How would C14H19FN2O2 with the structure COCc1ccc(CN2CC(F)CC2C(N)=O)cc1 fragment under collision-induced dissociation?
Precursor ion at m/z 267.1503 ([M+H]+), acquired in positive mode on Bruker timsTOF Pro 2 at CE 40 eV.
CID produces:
Intense [over 30%]:
135.081 [C9H11O+]	119.050 [C8H7O+]	105.070 [C8H9+]	103.055 [C8H7+]	91.055 [C7H7+]
Moderate [5 to 30%]:
120.057 [C8H8O+]	107.085 [C8H11+]	79.054 [C6H7+]	77.039 [C6H5+]
Faint [up to 5%]:
170.096 [C12H12N+]	117.070 [C9H9+]	115.054 [C9H7+]
